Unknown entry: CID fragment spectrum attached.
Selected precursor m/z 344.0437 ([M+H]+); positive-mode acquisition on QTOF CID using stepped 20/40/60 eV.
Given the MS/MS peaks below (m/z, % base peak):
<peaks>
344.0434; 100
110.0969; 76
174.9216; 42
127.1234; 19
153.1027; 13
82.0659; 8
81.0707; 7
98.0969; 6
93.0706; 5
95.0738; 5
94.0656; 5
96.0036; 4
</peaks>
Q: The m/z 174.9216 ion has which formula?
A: C5H4BrS+
Q: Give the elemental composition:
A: C13H18BrN3OS
Q: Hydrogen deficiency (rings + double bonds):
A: 6
Q: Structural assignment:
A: c1(Br)sccc1CNC(=O)NC1CC12CCNCC2
